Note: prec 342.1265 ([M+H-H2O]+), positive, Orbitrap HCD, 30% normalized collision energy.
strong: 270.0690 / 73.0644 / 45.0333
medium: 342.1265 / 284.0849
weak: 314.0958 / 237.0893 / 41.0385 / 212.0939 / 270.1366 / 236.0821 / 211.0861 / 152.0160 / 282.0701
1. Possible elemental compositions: C13H22ClN7OS (+0.8 ppm), C12H22N7O2PS (+1.3 ppm), C18H21N3O3S (-1.6 ppm), C11H27ClN5O2PS (-3.8 ppm), C9H20F2N7O4P (+4.3 ppm); 41 CHNOPSFCl formulas within 5 ppm
2. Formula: C18H21N3O3S
3. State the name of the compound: Rabeprazole
4. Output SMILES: COCCCOc1ccnc(C[S+]([O-])c2nc3ccccc3[nH]2)c1C
